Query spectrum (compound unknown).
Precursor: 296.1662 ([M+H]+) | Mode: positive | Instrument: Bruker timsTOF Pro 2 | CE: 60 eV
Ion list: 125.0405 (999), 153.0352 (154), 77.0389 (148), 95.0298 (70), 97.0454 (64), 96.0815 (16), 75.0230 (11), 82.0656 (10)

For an [M+H]+ ion, the uncharged species has mass 296.1662 - 1.0073 = 295.1589 Da.
Tolerance 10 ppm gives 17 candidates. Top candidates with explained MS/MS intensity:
C16H22FNO3 +1.9 ppm, 100%
C12H21N7S +3.4 ppm, 91%
C16H25NO2S -5.7 ppm, 91%
C19H21NO2 +5.7 ppm, 91%
With C16H22FNO3, the peak at m/z 95.0298 becomes C6H4F+; with C12H21N7S it stays unassigned.
Top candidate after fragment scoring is C16H22FNO3 at +1.9 ppm with RDBE 6.
Going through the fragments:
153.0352 C8H6FO2+, loss of C8H17NO
125.0405 C7H6FO+, loss of C9H17NO2
97.0454 C6H6F+, loss of C10H17NO3
95.0298 C6H4F+, loss of C10H19NO3
77.0389 C6H5+, loss of C10H18FNO3; phenyl
Assigned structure CCCC1(CO)CCN(Cc2ccc(C(=O)O)cc2F)C1; molecular formula C16H22FNO3.
